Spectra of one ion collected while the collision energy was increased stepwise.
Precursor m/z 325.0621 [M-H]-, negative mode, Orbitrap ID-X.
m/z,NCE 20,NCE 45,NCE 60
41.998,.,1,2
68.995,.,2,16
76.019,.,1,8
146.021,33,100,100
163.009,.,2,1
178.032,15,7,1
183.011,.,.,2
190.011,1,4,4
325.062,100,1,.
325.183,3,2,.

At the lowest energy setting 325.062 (C15H12F3N2OS-) is the base peak; at the highest, 146.021 (C6H3F3N-) is.
{"fragments": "178.032 C9H8NOS-; 146.021 C6H3F3N-; 68.995 CF3-", "formula": "C15H13F3N2OS", "smiles": "O=C(NCC1(c2ccsc2)CC1)c1ccc(C(F)(F)F)nc1"}
